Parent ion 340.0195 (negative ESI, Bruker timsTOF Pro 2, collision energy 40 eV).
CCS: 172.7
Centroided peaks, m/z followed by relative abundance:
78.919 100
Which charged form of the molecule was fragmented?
[M-H]-
Which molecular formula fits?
C14H16BrNO4
What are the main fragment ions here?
78.919 Br-
Double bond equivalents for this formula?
7
Elucidated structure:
Cc1oc(Br)cc1C(=O)N1CCC2(C(=O)O)CCCC12
